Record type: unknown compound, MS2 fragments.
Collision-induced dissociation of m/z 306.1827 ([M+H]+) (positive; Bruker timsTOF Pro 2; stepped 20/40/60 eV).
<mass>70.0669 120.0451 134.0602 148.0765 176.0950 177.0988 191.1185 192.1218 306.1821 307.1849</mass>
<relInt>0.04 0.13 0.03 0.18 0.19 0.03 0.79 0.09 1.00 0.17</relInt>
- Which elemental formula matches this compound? C16H23N3O3
- In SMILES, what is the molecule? O=C(CN1CCN(c2ccccc2O)CC1)N1CCOCC1
- Name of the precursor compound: 2-[4-(2-hydroxyphenyl)piperazin-1-yl]-1-(morpholin-4-yl)ethan-1-one
